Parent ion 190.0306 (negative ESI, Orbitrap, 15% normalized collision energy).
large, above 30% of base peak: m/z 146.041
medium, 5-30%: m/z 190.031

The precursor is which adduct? [M-H]-
Neutral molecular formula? C10H6FNO2
Fragment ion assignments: 146.041 C9H5FN-
